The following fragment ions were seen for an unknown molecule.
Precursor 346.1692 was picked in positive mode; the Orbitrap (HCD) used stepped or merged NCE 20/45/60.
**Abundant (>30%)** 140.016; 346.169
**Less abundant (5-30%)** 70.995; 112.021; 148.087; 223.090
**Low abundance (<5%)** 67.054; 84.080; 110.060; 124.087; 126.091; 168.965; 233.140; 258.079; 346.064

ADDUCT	[M+H]+
FORMULA	C17H23N5OS
SMILES	Cc1cnc(N(C)C2CCCN(C(=O)c3sc(C)nc3C)C2)nc1
NAME	N-[1-(2,4-dimethyl-1,3-thiazole-5-carbonyl)piperidin-3-yl]-N,5-dimethylpyrimidin-2-amine
